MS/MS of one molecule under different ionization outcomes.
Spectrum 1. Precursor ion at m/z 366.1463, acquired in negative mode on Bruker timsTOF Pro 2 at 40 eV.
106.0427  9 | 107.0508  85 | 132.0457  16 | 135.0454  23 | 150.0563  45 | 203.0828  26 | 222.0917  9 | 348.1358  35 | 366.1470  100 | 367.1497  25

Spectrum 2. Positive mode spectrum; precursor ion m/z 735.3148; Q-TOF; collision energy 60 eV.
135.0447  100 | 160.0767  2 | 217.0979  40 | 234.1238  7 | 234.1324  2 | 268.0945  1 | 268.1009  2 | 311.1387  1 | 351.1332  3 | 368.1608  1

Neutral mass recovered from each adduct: 367.1536 from 366.1463 as [M-H]-, 367.1538 from 735.3148 as [2M+H]+.
Neutral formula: C20H21N3O4. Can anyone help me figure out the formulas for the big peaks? from the [M-H]- precursor, 348.1358 C20H18N3O3-; 203.0828 C11H11N2O2-; 150.0563 C8H8NO2-; 135.0454 C8H7O2-; 107.0508 C7H7O-. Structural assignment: Cc1ccc(O)c(C(=O)NCc2ccc(C(=O)N3CCNC(=O)C3)cc2)c1. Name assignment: 2-hydroxy-5-methyl-N-{[4-(3-oxopiperazine-1-carbonyl)phenyl]methyl}benzamide.
